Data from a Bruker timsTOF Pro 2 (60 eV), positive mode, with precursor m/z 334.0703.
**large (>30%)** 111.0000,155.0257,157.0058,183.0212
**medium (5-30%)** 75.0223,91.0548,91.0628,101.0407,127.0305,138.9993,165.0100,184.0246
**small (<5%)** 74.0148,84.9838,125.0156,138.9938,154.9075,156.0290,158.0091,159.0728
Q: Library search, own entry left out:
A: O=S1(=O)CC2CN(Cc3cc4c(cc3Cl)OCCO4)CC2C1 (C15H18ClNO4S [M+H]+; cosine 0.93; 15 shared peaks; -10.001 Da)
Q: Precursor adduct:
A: [M+H]+
Q: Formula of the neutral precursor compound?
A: C14H12ClN5O3
Q: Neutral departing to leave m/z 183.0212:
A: C5H5N5O
Q: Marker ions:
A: 125.0156 = chlorobenzyl; 91.0548 = benzyl/tropylium
Q: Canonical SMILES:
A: Cn1ncc2c(=O)n(Cc3cc4c(cc3Cl)OCCO4)nnc21
